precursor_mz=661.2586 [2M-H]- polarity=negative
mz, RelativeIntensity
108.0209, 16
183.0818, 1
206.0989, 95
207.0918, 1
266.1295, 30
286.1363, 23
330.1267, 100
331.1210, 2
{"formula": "C17H18FN3O3", "fragments": "286.1363 C16H17FN3O-, 266.1295 C16H16N3O-, 206.0989 C12H13FNO-, 108.0209 C4H2N3O-", "rdbe": "10", "name": "2-{3-[1-(4-fluorophenyl)-2,2-dimethylcyclopropaneamido]-1H-pyrazol-1-yl}acetic acid", "smiles": "CC1(C)CC1(C(=O)Nc1ccn(CC(=O)O)n1)c1ccc(F)cc1", "instrument": "Bruker timsTOF Pro 2", "collision_energy": "40 eV", "ccs": "252.0"}
